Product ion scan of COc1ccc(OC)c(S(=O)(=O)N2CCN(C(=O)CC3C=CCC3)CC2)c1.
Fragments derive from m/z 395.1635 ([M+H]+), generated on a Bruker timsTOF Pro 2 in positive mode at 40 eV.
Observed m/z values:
mz[85.076] = 100,
mz[287.106] = 82,
mz[67.055] = 43,
mz[86.084] = 37,
mz[109.065] = 32,
mz[137.060] = 27,
mz[138.068] = 27,
mz[149.038] = 24,
mz[81.070] = 18,
mz[107.050] = 13,
mz[201.022] = 8,
mz[289.105] = 8,
mz[79.055] = 7,
mz[83.061] = 6,
mz[77.039] = 6,
mz[153.055] = 6,
mz[65.039] = 3,
mz[223.143] = 3,
mz[94.041] = 3
